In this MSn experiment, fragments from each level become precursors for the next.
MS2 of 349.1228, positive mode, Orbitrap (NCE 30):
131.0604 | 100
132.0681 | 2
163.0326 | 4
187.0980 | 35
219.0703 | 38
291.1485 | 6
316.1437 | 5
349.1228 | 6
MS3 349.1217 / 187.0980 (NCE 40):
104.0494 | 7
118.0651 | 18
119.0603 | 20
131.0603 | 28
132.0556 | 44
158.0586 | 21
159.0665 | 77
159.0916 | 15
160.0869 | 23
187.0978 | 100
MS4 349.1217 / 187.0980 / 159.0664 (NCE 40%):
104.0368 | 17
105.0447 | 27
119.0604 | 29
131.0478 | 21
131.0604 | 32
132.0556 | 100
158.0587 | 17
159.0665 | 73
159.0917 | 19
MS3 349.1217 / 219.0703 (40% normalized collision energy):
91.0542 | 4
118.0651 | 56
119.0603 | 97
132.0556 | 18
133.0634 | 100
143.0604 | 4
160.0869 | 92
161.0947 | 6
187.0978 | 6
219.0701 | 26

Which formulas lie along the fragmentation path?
C18H17N6S+, minus C8H6N2S gives C10H11N4+, minus C2H4 gives C8H7N4+
C18H17N6S+, minus C8H6N2 gives C10H11N4S+
Adduct: [M+H]+
Formula: C18H16N6S
Smiles: CCn1c2ccccc2n2c(SCc3nc4ccccc4[nH]3)nnc12
Name: 1H-benzimidazol-2-ylmethyl 9-ethyl-9H-[1,2,4]triazolo[4,3-a]benzimidazol-3-yl sulfide
